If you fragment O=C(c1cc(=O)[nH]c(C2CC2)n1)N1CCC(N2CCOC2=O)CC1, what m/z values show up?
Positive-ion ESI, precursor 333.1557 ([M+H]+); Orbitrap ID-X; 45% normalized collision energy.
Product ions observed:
BIG PEAKS, >30%	68.0493; 135.0552; 192.0767; 246.1237
MID-SIZE PEAKS, 5-30%	67.0541; 82.0650; 84.0806; 137.0345; 153.0658; 153.1022; 179.0816; 181.0609
